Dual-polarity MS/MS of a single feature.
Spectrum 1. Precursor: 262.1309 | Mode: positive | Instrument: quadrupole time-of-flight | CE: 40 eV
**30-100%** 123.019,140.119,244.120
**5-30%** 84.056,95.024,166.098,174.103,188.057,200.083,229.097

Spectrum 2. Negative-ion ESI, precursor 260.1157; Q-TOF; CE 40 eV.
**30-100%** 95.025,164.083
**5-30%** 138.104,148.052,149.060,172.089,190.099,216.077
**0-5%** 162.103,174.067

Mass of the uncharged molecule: 261.1236 from 262.1309 as [M+H]+, 261.1230 from 260.1157 as [M-H]-.
1. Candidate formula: C12H15N5O2
2. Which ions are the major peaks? from the [M+H]+ precursor, 244.120 C12H14N5O+; 166.098 C8H12N3O+; 140.119 C7H14N3+; 123.019 C5H3N2O2+; 95.024 C4H3N2O+
3. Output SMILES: CC(C)(C)c1cc(NC(=O)c2ccc(=O)[nH]n2)[nH]n1
4. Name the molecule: N-(3-tert-butyl-1H-pyrazol-5-yl)-6-oxo-1,6-dihydropyridazine-3-carboxamide
